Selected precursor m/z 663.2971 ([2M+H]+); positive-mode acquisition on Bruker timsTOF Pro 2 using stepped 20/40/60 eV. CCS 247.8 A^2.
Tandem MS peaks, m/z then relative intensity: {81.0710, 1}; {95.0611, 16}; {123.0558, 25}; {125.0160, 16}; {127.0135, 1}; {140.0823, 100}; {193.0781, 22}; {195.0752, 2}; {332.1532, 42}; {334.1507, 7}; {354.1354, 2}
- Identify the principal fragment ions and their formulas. 332.1532 C18H23ClN3O+; 193.0781 C12H14Cl+; 140.0823 C6H10N3O+; 123.0558 C6H7N2O+; 95.0611 C5H7N2+
- m/z 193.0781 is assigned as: C12H14Cl+
- Fingerprint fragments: 125.0160 = chlorobenzyl
- Give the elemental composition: C18H22ClN3O
- Please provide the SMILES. C1CCCC(NC(=O)Cc2cc(C)[nH]n2)(c2ccc(Cl)cc2)C1
